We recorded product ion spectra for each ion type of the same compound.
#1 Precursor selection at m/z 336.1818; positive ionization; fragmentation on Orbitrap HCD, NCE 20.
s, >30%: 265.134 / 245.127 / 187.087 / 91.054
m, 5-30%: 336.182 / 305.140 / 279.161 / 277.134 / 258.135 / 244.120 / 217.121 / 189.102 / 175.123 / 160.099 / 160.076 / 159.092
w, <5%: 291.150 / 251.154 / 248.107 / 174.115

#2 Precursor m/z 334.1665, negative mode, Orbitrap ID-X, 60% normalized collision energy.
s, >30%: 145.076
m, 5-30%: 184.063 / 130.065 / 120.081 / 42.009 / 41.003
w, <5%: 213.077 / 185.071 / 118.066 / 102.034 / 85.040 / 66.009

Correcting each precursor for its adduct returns 335.1745 from 336.1818 as [M+H]+, 335.1738 from 334.1665 as [M-H]-.
Determine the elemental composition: C19H21N5O. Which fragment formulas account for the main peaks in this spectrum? from the [M+H]+ precursor, 305.140 C18H17N4O+; 258.135 C13H16N5O+; 245.127 C12H15N5O+; 244.120 C12H14N5O+; 91.054 C7H7+. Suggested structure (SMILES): Cc1ccc(Nc2n[nH]nc2C(=O)N(C)Cc2ccccc2)cc1C.
